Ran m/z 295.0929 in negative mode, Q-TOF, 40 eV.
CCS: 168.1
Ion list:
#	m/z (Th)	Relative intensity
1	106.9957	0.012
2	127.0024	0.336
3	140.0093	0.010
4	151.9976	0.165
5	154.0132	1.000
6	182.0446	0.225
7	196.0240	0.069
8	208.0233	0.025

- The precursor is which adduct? [M-H]-
- Neutral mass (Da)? 296.0995
- Write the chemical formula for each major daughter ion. 182.0446 C9H9FNS-; 154.0132 C7H5FNS-; 127.0024 C6H4FS-
- Best-fit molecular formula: C14H17FN2O2S
- Annotation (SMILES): O=C(C)NCCC(=O)NC1CCSc2c(F)cccc21
- Name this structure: 3-acetamido-N-(8-fluoro-3,4-dihydro-2H-1-benzothiopyran-4-yl)propanamide
